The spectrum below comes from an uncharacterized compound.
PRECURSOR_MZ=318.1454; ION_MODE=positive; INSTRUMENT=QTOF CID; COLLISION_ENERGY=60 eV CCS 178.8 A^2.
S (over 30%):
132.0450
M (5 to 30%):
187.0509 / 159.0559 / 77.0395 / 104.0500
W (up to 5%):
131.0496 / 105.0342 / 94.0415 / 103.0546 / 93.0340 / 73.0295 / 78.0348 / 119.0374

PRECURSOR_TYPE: [M+H]+. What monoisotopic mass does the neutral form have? 317.1376. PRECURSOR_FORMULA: C16H20N3O4+. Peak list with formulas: 187.0509 C10H7N2O2+, 159.0559 C9H7N2O+, 104.0500 C7H6N+, 77.0395 C6H5+. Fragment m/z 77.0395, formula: C6H5+. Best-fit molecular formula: C16H19N3O4. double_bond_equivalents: 9. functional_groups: amide, phenol, benzene ring, pyrazole. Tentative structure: c1cc(-c2cc(C(=O)NC(C)C3COCCO3)[nH]n2)ccc1O. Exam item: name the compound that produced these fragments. N-[1-(1,4-dioxan-2-yl)ethyl]-3-(4-hydroxyphenyl)-1H-pyrazole-5-carboxamide.
